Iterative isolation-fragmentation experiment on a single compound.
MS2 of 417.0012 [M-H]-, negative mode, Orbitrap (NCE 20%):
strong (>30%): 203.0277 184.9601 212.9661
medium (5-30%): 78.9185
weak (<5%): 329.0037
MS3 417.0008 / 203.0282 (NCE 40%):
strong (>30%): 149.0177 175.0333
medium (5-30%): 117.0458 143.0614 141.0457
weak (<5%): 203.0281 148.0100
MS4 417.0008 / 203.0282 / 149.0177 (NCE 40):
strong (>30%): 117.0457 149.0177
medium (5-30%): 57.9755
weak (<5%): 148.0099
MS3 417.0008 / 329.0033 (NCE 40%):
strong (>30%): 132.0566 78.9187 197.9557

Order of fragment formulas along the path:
C17H14BrN4O2S-, minus C7H7BrN2O gives C10H7N2OS-, minus C3H2O gives C7H5N2S-
formula: C17H15BrN4O2S
name: KH7
smiles: CC(Sc1nc2ccccc2[nH]1)C(=O)NN=Cc1cc(Br)ccc1O
